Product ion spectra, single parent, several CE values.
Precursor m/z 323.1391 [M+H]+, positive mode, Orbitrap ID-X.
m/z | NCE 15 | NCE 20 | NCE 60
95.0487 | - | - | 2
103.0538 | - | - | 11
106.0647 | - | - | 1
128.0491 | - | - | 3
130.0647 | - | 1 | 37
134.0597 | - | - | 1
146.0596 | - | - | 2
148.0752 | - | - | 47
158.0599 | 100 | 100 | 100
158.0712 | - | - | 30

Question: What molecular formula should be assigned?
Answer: C19H18N2O3
Question: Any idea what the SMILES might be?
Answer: Cn1ccc2cc(C(=O)NC(Cc3ccccc3)C(=O)O)ccc21
Question: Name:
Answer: EiM08-36796
